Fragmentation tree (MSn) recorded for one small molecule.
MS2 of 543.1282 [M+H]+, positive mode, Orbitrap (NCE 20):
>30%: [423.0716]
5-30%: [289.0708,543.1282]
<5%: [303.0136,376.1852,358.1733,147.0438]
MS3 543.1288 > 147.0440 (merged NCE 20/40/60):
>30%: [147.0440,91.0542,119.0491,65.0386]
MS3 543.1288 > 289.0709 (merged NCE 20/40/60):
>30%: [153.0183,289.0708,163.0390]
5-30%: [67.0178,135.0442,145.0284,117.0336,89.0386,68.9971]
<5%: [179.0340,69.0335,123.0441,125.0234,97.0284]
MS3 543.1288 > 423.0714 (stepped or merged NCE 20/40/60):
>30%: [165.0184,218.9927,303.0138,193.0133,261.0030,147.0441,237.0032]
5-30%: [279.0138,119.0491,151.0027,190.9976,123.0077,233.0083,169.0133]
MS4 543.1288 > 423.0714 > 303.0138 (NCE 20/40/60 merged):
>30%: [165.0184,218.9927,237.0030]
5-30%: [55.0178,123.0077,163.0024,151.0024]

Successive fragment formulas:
C30H23O10+ -(C21H16O8)-> C9H7O2+
C30H23O10+ -(C15H10O4)-> C15H13O6+
C30H23O10+ -(C8H8O)-> C22H15O9+ -(C8H8O)-> C14H7O8+
{"formula": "C30H22O10", "name": "Rhusflavone", "smiles": "O=C1CC(c2ccc(O)cc2)Oc2cc(O)c(-c3c(O)cc(O)c4c3OC(c3ccc(O)cc3)CC4=O)c(O)c21"}
